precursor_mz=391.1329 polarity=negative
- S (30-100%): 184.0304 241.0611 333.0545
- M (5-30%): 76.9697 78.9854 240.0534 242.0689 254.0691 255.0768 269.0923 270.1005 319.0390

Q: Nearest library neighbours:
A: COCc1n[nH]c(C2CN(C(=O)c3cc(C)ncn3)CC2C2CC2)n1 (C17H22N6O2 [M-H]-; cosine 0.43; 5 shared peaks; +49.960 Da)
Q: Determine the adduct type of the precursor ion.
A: [M-H]-
Q: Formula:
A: C19H24N2O5S
Q: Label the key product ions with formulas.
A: 333.0545 C15H13N2O5S-, 319.0390 C14H11N2O5S-, 270.1005 C15H14N2O3-, 269.0923 C15H13N2O3-, 184.0304 C7H8N2O2S-, 78.9854 CH3O2S-, 76.9697 CHO2S-
Q: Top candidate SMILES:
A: CCCOc1ccc(C(=O)Nc2cccc(NS(C)(=O)=O)c2)cc1OCC
Q: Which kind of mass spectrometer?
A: Orbitrap ID-X
Q: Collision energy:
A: NCE 45%
